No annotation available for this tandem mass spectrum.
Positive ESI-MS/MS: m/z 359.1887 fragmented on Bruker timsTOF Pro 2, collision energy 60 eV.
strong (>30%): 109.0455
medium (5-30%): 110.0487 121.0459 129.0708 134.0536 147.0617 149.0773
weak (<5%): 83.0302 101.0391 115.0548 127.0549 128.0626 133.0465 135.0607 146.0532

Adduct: [M+H]+
Formula: C19H23FN4O2
Smiles: COC1CN(C(=O)C2(Cc3ccc(F)cc3)CC2)CC1c1cn(C)nn1
